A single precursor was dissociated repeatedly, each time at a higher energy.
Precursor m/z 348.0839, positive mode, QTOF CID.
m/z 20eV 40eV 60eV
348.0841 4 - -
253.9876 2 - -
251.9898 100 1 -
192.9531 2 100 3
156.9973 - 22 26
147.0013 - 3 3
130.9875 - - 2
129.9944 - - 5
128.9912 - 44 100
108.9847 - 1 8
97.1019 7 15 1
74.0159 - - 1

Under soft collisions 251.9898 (C8H8ClFNO3S+) leads; under hard collisions 128.9912 (C6H3ClF+) leads.
Adduct	[M+H]+
Fragments	251.9898 C8H8ClFNO3S+, 192.9531 C6H3ClFO2S+, 156.9973 C6H5O3S+, 128.9912 C6H3ClF+, 97.1019 C7H13+
Formula	C15H19ClFNO3S
Smiles	O=C(CS(=O)(=O)c1ccc(F)c(Cl)c1)NC1CCCCCC1
